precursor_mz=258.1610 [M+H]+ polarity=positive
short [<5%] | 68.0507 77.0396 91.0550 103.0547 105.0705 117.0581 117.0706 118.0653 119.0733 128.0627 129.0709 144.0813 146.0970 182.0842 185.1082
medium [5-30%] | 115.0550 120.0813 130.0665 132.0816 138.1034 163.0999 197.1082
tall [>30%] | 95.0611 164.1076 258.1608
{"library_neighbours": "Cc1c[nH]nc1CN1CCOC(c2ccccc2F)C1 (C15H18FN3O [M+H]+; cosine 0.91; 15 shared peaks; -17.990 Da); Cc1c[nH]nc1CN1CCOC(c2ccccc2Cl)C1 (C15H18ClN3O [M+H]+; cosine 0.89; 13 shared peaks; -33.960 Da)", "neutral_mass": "257.1528", "formula": "C15H19N3O", "diagnostic_ions": "91.0550 = benzyl/tropylium", "smiles": "Cc1c[nH]nc1CN1CCOC(c2ccccc2)C1", "instrument": "Bruker timsTOF Pro 2", "collision_energy": "20/40/60 eV combined", "ccs": "162.8"}
